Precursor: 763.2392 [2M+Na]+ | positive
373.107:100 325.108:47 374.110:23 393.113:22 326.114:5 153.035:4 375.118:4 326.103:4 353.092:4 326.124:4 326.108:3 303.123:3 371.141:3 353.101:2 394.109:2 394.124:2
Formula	C19H16F2N4O2
Precursor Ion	C38H32F4N8NaO4+
Fragments	393.113 C19H16F2N4NaO2+
Rdbe	13
Smiles	Cc1ccc(NC(=O)c2cccc(Nc3ncccn3)c2)cc1OC(F)F
Name	N-[3-(difluoromethoxy)-4-methylphenyl]-3-[(pyrimidin-2-yl)amino]benzamide
Instrument	Bruker timsTOF Pro 2
Collision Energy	60 eV
Ccs	262.6
